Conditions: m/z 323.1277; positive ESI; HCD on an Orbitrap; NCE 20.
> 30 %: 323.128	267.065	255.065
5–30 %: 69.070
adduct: [M+H]+
candidate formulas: C20H18O4 (-0.3 ppm), C12H23Cl2F3N2 (+4.3 ppm), C13H15FN6O3 (+4.5 ppm); 30 CHNOPSFCl formulas within 5 ppm
formula: C20H18O4
diagnostic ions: 69.070 = prenyl cation
np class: Shikimates and Phenylpropanoids > Isoflavonoids
groups: phenol; benzene ring; prenyl
name: Neobavaisoflavone
smiles: CC(C)=CCc1cc(-c2coc3cc(O)ccc3c2=O)ccc1O
